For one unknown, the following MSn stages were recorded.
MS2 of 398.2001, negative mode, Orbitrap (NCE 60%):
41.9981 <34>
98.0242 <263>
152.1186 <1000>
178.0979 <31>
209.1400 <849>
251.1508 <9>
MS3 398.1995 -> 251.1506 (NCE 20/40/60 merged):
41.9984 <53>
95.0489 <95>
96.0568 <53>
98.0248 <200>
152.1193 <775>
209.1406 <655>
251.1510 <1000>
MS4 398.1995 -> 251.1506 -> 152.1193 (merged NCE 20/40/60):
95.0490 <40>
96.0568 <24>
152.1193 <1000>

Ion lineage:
C21H25FN5O2- -(C9H6FN)-> C12H19N4O2- -(C4H5NO2)-> C8H14N3-
1. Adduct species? [M-H]-
2. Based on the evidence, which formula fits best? C21H26FN5O2
3. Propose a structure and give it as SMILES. N(C(C)=O)C(Cc1c[nH]c2cc(F)ccc12)C(=O)Nc1cc(CC(C)(C)C)[nH]n1
